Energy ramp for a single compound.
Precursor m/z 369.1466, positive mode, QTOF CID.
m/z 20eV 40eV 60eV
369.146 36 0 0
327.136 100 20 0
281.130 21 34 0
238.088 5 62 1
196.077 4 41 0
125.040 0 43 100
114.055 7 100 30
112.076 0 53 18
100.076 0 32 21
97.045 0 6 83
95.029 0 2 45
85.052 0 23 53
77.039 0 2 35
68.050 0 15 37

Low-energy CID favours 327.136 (C15H20FN2O5+), whereas high-energy CID favours 125.040 (C7H6FO+).
Precursor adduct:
[M+H]+
What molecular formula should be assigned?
C17H21FN2O6
Structure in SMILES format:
CC(=O)N(CC(=O)O)CC1CN(C(=O)COc2ccccc2F)CCO1
Library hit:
2-[N-({4-[2-(2-fluorophenoxy)acetyl]morpholin-2-yl}methyl)acetamido]acetic acid
